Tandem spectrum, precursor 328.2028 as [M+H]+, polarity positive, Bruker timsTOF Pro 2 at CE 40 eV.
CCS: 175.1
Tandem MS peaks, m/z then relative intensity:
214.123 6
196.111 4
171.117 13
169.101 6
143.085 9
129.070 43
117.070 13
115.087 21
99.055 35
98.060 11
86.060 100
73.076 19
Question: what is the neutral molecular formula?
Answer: C19H25N3O2
Question: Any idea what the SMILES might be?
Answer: O=C1CCN(C(=O)NCC2CC23CCCc2ccccc23)CCN1
